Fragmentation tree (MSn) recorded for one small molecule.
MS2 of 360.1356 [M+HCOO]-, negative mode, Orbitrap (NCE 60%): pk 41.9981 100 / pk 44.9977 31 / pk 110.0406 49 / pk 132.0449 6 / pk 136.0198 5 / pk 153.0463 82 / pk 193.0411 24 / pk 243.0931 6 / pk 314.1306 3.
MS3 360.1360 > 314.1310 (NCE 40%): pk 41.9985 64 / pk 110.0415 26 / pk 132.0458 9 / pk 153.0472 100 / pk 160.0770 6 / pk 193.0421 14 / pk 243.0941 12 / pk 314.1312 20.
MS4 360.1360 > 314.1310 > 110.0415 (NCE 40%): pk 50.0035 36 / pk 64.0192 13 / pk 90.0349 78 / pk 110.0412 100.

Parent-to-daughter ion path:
C18H19FN3O4- -(CH2O2)-> C17H17FN3O2- -(C11H12N2O2)-> C6H5FN-
Write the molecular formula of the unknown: C17H18FN3O2
Resolved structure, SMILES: CCN(CC(=O)Nc1ccc(F)c(C(N)=O)c1)c1ccccc1
